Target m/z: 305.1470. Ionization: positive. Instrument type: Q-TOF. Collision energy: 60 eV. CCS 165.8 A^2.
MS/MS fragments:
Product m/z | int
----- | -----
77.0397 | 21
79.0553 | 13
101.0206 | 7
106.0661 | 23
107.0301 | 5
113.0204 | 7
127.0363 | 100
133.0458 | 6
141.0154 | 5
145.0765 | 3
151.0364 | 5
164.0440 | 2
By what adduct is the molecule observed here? [M+H]+. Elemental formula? C17H18F2N2O. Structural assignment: Cc1ccc(CNC2CCOC2c2ccc(F)c(F)c2)nc1.
